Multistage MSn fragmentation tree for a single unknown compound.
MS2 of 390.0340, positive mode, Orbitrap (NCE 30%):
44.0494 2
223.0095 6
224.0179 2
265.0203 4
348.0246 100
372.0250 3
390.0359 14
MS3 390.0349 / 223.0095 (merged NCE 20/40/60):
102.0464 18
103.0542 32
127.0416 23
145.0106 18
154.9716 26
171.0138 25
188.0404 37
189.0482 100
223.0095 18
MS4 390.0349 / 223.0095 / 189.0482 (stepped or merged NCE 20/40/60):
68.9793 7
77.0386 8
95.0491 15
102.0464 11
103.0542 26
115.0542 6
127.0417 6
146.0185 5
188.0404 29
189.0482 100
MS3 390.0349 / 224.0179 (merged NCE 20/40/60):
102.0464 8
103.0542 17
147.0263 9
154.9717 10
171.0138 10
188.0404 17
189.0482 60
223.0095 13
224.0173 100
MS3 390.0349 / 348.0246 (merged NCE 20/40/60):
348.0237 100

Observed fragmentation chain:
C14H17ClN3O4S2+, minus C2H2O gives C12H15ClN3O3S2+
The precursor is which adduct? [M+H]+. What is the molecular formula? C14H16ClN3O4S2. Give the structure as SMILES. CC(=O)Nc1nc(C)c(-c2ccc(Cl)c(S(=O)(=O)NCCO)c2)s1. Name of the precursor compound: PIK-93.
